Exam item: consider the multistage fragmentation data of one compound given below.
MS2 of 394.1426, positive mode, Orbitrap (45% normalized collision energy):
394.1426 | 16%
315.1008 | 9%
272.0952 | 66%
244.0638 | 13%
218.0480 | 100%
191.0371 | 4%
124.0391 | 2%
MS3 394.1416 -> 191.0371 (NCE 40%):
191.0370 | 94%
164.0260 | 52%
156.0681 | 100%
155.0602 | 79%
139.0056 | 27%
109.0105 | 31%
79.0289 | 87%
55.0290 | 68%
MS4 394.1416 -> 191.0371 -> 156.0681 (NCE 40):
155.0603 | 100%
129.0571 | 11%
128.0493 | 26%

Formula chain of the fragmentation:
C21H21ClN5O+ -(C11H13N3O)-> C10H8ClN2+ -(Cl)-> C10H8N2+
adduct: [M+H]+
formula: C21H20ClN5O
smiles: c1cccnc1C(=O)NC1CCN(c2ccc(-c3ccccc3Cl)nn2)CC1
name: N-{1-[6-(2-chlorophenyl)pyridazin-3-yl]piperidin-4-yl}pyridine-2-carboxamide
